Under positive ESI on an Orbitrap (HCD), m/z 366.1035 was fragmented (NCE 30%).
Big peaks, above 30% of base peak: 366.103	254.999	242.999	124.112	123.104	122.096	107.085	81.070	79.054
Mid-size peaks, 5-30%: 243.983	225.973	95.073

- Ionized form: [M+H]+
- Give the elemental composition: C17H20ClN3O2S
- Assigned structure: NCC1CN(S(=O)(=O)c2cccc3c(Cl)ccnc23)C2(CCC2)C1
